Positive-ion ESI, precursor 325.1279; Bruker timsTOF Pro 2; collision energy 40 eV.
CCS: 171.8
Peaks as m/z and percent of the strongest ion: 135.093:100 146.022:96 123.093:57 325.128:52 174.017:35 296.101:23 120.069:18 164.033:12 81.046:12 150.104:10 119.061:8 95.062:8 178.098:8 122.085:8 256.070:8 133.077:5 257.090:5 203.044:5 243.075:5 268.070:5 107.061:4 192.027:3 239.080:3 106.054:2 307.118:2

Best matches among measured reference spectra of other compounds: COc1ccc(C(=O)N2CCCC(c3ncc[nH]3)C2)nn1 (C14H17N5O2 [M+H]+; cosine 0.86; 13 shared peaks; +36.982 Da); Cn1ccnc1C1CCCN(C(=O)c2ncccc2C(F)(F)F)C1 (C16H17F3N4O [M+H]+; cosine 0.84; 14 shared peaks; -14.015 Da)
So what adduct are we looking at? [M+H]+
Proposed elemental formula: C15H15F3N4O
Give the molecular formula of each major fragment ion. 296.101 C14H13F3N3O+; 268.070 C12H9F3N3O+; 257.090 C12H12F3N2O+; 243.075 C11H10F3N2O+; 203.044 C8H6F3N2O+; 178.098 C9H12N3O+; 174.017 C7H3F3NO+; 146.022 C6H3F3N+
In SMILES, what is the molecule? O=C(c1ccc(C(F)(F)F)cn1)N1CCCC(c2ncc[nH]2)C1
